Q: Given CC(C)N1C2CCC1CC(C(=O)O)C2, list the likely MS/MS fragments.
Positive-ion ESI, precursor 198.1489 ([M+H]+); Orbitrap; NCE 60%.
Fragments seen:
ms2 = [(95.0851,999,"C7H11+"),(67.0539,551,"C5H7+"),(93.0695,208,"C7H9+"),(110.0961,174,"C7H12N+"),(55.0540,122,"C4H7+"),(138.0910,95,"C8H12NO+"),(41.0384,88,"C3H5+"),(91.0538,68,"C7H7+"),(43.0541,64,"C3H7+"),(68.0491,63,"C4H6N+"),(95.0488,44,"C6H7O+"),(82.0648,33,"C5H8N+")]
